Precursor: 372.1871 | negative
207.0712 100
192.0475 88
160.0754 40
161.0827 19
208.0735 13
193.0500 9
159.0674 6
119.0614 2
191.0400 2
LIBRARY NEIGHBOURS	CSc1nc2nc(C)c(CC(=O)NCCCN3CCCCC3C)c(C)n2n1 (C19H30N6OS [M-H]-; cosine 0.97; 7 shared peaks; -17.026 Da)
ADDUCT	[M-H]-
FORMULA	C19H27N5OS
SMILES	CSc1nc2nc(C)c(CC(=O)NC(C)C3CC4CCC3C4)c(C)n2n1
INSTRUMENT	Bruker timsTOF Pro 2
COLLISION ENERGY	40 eV
CCS	191.6
